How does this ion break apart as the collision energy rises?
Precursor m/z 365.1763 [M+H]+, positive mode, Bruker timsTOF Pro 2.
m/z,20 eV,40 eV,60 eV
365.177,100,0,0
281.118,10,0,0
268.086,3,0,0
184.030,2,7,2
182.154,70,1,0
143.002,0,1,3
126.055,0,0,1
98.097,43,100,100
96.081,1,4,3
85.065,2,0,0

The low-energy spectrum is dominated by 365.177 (C16H25N6O2S+), the high-energy spectrum by 98.097 (C6H12N+).
Provide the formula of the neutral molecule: C16H24N6O2S. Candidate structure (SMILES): Cc1nn2c(SCC3CCN(C(=O)C(C)(C)C)CC3)nnc2nc1O.
